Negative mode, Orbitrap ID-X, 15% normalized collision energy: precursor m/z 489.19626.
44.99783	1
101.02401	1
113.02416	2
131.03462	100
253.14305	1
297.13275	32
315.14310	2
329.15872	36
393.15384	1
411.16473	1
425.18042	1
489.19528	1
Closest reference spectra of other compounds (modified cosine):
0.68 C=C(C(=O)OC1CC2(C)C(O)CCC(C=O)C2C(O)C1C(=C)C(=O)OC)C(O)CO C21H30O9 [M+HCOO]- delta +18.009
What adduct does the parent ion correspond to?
[M+HCOO]-
What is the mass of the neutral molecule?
444.1995
Based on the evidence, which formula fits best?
C21H32O10
Seeing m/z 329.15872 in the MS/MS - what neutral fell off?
C6H8O5
Assign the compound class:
Prenol lipids / Sesquiterpenoids
Structural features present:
ester, alcohol, methoxy
Elucidated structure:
C(=C)(C(=O)OC1CC2(C)C(O)CCC(O)(CO)C2C(O)C1C(=C)C(=O)OC)C(O)CO
Compound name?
challenge-189
